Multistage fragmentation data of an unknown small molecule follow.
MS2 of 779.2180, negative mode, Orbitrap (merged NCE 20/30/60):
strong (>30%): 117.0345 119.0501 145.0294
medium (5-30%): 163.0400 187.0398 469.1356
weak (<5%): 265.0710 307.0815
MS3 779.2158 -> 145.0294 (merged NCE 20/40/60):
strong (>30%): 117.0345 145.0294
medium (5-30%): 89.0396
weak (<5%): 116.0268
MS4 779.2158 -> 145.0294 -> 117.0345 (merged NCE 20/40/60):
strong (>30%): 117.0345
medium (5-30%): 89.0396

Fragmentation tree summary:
C39H39O17- -(C30H34O15)-> C9H5O2- -(CO)-> C8H5O-
{"adduct": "[M-H]-", "formula": "C39H40O17", "class": "Phenylpropanoids and polyketides > Cinnamic acids and derivatives > Hydroxycinnamic acids and derivatives", "smiles": "C1(OC(=O)C=Cc2ccc(O)cc2)C(OC2(CO)OC(CO)C(OC(=O)C=Cc3ccc(O)cc3)C2O)OC(COC(=O)C=Cc2ccc(O)cc2)C(O)C1O", "name": "Myricadenin A"}
